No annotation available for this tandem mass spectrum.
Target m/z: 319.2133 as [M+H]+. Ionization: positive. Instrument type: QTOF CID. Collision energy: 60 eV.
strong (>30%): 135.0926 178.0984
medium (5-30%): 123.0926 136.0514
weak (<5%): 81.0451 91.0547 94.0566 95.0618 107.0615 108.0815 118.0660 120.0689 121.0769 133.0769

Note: [M+H]+ assumed; M = 319.2133 - 1.0073 = 318.2060 Da.
The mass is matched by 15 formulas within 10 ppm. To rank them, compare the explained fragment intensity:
C17H26N4O2 +1.4 ppm, 96%
C15H25F3N4 +9.1 ppm, 90%
C13H22N10 +9.8 ppm, 45%
Fragment-based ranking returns C17H26N4O2; error = +1.4 ppm, RDBE = 7.
Reading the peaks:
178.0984 C9H12N3O+, loss of C8H15NO
136.0514 C6H6N3O+, loss of C11H21NO
135.0926 C8H11N2+, loss of C9H16N2O2
123.0926 C7H11N2+, loss of C10H16N2O2
120.0689 C7H8N2+, loss of C10H19N2O2
107.0615 C6H7N2+, loss of C11H20N2O2
95.0618 C5H7N2+, loss of C12H20N2O2
Substructures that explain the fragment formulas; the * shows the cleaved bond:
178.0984 *C(=O)NCc1cnc2n1CCCC2
135.0926 *Cc1cnc2n1CCCC2
123.0926 *c1cnc2n1CCCC2
120.0689 *c1cnc2n1CCCC2
The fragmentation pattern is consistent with C12(CCOCC1)CCN(C(=O)NCc1cnc3n1CCCC3)C2, formula C17H26N4O2.
